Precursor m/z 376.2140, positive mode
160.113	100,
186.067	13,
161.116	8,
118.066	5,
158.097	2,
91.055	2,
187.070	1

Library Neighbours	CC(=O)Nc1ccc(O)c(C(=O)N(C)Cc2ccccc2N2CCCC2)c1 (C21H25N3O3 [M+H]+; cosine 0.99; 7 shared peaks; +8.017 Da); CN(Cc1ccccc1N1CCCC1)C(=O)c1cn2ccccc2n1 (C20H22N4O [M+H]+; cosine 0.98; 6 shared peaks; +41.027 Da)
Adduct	[M+H]+
Formula	C22H25N5O
Diagnostic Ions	91.055 = benzyl/tropylium
Smiles	n1cc(C(=O)N(C)Cc2ccccc2N2CCCC2)c(C)n1-c1ccccn1
Instrument	Bruker timsTOF Pro 2
Collision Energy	40 eV
Ccs	193.5
